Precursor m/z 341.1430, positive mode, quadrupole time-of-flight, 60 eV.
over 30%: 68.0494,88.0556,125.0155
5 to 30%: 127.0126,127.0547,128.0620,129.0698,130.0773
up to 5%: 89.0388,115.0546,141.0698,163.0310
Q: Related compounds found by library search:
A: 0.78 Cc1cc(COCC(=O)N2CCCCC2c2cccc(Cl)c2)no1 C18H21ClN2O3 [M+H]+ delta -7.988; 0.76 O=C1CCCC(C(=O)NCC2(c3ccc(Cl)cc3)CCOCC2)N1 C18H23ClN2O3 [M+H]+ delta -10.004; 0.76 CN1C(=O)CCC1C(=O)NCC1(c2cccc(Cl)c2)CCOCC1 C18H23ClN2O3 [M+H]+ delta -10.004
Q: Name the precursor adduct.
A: [M+H]+
Q: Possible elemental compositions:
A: C17H22ClFN2O2 (+1.0 ppm), C9H20F4N4O5 (-3.7 ppm), C17H25ClN2OS (-5.6 ppm), C18H17FN4O2 (+6.4 ppm); 55 CHNOPSFCl formulas within 10 ppm
Q: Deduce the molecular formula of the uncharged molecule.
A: C17H22ClFN2O2
Q: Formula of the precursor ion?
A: C17H23ClFN2O2+
Q: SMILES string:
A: O=C(NCC1(c2ccccc2Cl)CCOCC1)C1CC(F)CN1
